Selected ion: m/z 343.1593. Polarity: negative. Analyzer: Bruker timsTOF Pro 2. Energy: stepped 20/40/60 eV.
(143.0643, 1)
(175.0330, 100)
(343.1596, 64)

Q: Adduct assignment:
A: [M-H]-
Q: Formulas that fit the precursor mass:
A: C18H24N4OS (-1.5 ppm), C12H27Cl2FN6 (+2.2 ppm), C20H25ClN2O (+3.0 ppm), C15H25FN4O2S (-4.8 ppm); 52 CHNOPSFCl formulas within 10 ppm
Q: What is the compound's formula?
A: C18H24N4OS
Q: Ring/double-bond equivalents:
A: 9
Q: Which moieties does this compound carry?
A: tertiary amine; urea; benzene ring; piperidine; thiazole
Q: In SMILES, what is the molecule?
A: CC(CN1CCCCC1)NC(=O)Nc1nc(-c2ccccc2)cs1
Q: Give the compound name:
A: 3-(4-phenyl-1,3-thiazol-2-yl)-1-[1-(piperidin-1-yl)propan-2-yl]urea
